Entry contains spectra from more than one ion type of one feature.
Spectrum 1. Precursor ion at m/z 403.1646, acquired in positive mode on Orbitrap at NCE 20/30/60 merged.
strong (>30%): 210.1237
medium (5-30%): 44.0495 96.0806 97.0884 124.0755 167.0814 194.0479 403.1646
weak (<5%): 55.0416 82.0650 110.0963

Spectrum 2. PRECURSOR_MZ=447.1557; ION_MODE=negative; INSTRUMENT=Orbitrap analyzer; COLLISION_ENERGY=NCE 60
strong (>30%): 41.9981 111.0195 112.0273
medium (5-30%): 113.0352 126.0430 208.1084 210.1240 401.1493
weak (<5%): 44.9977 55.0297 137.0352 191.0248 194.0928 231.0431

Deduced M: 402.1573 from 403.1646 as [M+H]+; 402.1575 from 447.1557 as [M+HCOO]-.
{"formula": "C19H23ClN6O2", "fragments": "from the [M+HCOO]- precursor, 401.1493 C19H22ClN6O2-, 210.1240 C10H16N3O2-, 208.1084 C10H14N3O2-, 111.0195 C4H3N2O2-, 41.9981 CNO-", "smiles": "N1(Cc2nnc(-c3ccc(Cl)cc3)n2C)CCC(C2(C)NC(=O)NC2=O)CC1"}
